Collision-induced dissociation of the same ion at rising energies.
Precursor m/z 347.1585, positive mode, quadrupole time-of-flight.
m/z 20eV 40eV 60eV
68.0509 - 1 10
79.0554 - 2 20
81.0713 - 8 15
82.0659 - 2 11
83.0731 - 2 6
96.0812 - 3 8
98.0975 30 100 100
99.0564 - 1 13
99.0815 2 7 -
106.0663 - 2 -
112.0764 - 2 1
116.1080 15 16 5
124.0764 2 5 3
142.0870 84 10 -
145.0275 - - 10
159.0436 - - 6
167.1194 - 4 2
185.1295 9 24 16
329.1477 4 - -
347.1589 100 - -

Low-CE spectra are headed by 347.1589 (C16H22F3N2O3+); high-CE spectra are headed by 98.0975 (C6H12N+).
1. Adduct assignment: [M+H]+
2. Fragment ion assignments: 185.1295 C9H17N2O2+; 145.0275 C9H5O2+; 142.0870 C7H12NO2+; 116.1080 C6H14NO+; 99.0564 C4H7N2O+; 98.0975 C6H12N+; 82.0659 C5H8N+; 81.0713 C6H9+
3. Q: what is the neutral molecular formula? C16H21F3N2O3
4. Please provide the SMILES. CC(O)C1CCN(C(=O)NCCOc2ccc(C(F)(F)F)cc2)C1
